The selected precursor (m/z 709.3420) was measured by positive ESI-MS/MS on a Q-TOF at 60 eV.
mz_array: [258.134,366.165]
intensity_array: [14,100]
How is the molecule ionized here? [2M+Na]+
State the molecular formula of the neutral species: C16H21N7O2
Q: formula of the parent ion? C32H42N14NaO4+
Peak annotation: 366.165 C16H21N7NaO2+; 258.134 C11H17N5NaO+
Number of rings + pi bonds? 10
Functional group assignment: amide, piperazine, pyrazole, pyrimidine
Name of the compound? 3-methyl-N-{3-oxo-3-[4-(pyrimidin-2-yl)piperazin-1-yl]propyl}-1H-pyrazole-5-carboxamide
Structure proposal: Cc1cc(C(=O)NCCC(=O)N2CCN(c3ncccn3)CC2)[nH]n1
